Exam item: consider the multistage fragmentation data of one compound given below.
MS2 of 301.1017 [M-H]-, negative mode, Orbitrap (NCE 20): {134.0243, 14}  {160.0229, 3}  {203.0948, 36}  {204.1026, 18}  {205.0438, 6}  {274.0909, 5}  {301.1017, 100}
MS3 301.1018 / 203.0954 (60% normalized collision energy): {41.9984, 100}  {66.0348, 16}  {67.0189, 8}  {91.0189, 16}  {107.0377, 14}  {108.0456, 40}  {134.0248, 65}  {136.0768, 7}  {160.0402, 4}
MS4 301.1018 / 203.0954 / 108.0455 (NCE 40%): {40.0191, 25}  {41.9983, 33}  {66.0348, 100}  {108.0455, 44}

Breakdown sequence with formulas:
C16H17N2O2S-, minus C4H4NS gives C12H13NO2-, minus C6H7O gives C6H6NO-
formula: C16H18N2O2S
smiles: N(C(=O)C1CCCC1)c1cccc(OCc2cscn2)c1
